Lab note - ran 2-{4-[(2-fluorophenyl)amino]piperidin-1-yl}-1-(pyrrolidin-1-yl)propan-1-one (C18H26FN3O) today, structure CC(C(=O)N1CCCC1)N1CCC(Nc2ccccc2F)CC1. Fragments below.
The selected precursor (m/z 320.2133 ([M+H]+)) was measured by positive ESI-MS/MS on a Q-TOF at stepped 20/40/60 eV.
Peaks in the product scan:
> 79.0544=0.020 C6H7+
> 81.0699=0.054 C6H9+
> 82.0654=0.032 C5H8N+
> 84.0809=0.424 C5H10N+
> 98.0964=0.065 C6H12N+
> 110.0967=0.380 C7H12N+
> 112.1124=0.111 C7H14N+
> 136.0560=0.077 C8H7FN+
> 144.0809=0.031 C10H10N+
> 149.0639=0.025 C9H8FN+
> 164.0875=0.485 C10H11FN+
> 209.1653=0.390 C12H21N2O+
> 221.1455=1.000 C13H18FN2+
> 320.2139=0.817 C18H27FN3O+
Ion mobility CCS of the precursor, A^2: 181.7
